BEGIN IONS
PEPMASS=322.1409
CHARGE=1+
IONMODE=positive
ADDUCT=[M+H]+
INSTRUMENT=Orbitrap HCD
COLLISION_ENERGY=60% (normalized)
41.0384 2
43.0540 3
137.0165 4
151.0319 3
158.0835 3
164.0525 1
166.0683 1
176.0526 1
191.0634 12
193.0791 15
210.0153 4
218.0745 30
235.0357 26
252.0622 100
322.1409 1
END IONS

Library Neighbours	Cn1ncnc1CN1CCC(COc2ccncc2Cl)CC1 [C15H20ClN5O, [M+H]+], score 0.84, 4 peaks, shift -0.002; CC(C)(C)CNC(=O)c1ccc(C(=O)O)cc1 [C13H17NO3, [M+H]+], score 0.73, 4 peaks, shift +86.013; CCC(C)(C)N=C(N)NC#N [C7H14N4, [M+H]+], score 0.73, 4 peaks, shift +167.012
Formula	C16H23N3S2
Fragments	252.0622 C11H14N3S2+, 235.0357 C11H11N2S2+, 218.0745 C11H12N3S+, 210.0153 C8H8N3S2+, 43.0540 C3H7+
Groups	thioether; thiophene; pyrimidine
Smiles	c1(SCCC(C)C)nc(N)c2c3c(sc2n1)CC(C)CC3
